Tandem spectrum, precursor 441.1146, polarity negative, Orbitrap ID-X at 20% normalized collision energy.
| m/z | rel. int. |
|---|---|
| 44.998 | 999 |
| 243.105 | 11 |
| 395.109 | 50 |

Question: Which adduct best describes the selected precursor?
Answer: [M+HCOO]-
Question: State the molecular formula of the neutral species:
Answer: C18H19ClF2N4O2
